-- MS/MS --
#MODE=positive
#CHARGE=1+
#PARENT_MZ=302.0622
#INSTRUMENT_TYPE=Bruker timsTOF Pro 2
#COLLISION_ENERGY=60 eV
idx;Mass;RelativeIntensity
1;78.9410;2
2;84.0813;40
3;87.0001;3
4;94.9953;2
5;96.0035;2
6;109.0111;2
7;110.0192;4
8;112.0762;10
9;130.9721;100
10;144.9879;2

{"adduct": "[M+H]+", "formula": "C13H16ClNO3S", "diagnostic_ions": "84.0813 = tetrahydropyridinium (piperidine type)", "smiles": "O=C(O)C1CCCN(C(=O)CCc2cc(Cl)cs2)C1"}
